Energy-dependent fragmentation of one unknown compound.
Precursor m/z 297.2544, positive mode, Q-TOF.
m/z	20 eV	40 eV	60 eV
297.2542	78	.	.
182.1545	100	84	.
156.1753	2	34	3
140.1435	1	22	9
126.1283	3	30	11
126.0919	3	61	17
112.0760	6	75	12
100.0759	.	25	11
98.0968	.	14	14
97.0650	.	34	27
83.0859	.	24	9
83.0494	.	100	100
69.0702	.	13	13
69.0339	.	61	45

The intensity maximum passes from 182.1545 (C11H20NO+) at low energy to 83.0494 (C5H7O+) at high energy.
{"adduct": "[M+H]+", "fragments": "182.1545 C11H20NO+; 156.1753 C10H22N+; 140.1435 C9H18N+; 126.1283 C8H16N+; 126.0919 C7H12NO+; 112.0760 C6H10NO+; 100.0759 C5H10NO+; 98.0968 C6H12N+", "formula": "C17H32N2O2", "smiles": "CC1COCCC1NC(=O)N1CCC(C)(C)CC(C)(C)C1"}
